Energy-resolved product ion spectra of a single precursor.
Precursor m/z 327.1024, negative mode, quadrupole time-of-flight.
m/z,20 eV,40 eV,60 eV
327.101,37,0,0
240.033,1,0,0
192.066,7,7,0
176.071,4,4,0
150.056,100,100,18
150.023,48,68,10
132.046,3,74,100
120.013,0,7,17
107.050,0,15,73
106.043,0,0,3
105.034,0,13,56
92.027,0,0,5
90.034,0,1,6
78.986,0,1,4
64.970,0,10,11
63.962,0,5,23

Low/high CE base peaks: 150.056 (C8H8NO2-) / 132.046 (C8H6NO-).
ADDUCT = [M-H]-
FRAGMENTS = 150.056 C8H8NO2-; 150.023 C4H8NO3S-; 132.046 C8H6NO-; 120.013 C3H6NO2S-; 107.050 C7H7O-; 105.034 C7H5O-; 64.970 HO2S-; 63.962 O2S-
FORMULA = C14H20N2O5S
SMILES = Cc1ccc(C(=O)NCCS(=O)(=O)N2CCOCC2)c(O)c1
